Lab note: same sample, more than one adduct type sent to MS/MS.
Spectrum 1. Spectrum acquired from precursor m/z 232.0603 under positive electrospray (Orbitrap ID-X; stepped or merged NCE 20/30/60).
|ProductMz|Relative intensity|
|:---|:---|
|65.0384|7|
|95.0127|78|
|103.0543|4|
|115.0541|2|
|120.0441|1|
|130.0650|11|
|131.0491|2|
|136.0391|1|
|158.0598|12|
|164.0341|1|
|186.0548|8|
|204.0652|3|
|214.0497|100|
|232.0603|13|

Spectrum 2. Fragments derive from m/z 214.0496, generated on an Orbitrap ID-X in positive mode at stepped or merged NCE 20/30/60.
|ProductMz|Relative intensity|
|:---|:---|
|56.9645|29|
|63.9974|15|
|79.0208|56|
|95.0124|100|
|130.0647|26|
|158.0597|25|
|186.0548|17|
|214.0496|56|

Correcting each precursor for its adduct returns 231.0530 from 232.0603 as [M+H]+; 231.0529 from 214.0496 as [M+H-H2O]+.
Q: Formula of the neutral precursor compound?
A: C12H9NO4
Q: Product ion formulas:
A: from the [M+H]+ precursor, 214.0497 C12H8NO3+, 204.0652 C11H10NO3+, 186.0548 C11H8NO2+, 158.0598 C10H8NO+, 95.0127 C5H3O2+
Q: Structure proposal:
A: c1ccoc1C(=O)Nc1cccc(C(=O)O)c1
Q: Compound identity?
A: 3-(furan-2-amido)benzoic acid
